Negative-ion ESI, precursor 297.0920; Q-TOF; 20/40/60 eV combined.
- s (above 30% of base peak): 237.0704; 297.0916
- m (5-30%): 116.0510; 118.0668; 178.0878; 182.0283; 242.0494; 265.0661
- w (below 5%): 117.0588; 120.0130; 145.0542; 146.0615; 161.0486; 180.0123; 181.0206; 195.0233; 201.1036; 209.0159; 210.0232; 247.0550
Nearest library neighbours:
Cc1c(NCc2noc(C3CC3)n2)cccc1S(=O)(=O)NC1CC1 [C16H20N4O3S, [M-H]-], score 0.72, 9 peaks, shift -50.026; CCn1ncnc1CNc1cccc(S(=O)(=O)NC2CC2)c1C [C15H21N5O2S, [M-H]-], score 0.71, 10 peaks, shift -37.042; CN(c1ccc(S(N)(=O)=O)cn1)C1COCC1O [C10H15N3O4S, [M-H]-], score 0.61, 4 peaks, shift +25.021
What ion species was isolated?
[M-H]-
Neutral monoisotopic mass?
298.0987
So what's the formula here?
C13H18N2O4S
Formula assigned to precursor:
C13H17N2O4S-
Which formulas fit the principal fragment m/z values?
265.0661 C12H13N2O3S-, 242.0494 C10H12NO4S-, 237.0704 C11H13N2O2S-, 182.0283 C8H8NO2S-, 116.0510 C8H6N-
Substructure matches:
ester; methoxy; aniline nitrogen; sulfonamide; benzene ring
Which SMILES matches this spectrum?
COC(=O)CNc1cccc(S(=O)(=O)NC2CC2)c1C
